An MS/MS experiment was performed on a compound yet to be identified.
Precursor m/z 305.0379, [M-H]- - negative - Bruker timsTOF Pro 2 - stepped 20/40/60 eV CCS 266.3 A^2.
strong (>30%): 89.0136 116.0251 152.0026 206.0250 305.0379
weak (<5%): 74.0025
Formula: C12H11ClN6S
Smiles: Clc1ccc2nnc(CNc3nc(C4CC4)ns3)n2c1
